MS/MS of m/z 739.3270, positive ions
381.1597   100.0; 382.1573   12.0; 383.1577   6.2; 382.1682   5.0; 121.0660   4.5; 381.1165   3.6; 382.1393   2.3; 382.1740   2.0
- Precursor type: [2M+Na]+
- Formula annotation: C20H23FN2O3
- Groups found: amide, benzene ring, piperazine, furan, aryl fluoride
- Deduced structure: CCc1cc(C)c(C(=O)N2CCN(C(=O)Cc3ccccc3F)CC2)o1
- Which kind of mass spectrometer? Bruker timsTOF Pro 2
- Collision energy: 60 eV
- CCS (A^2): 260.3
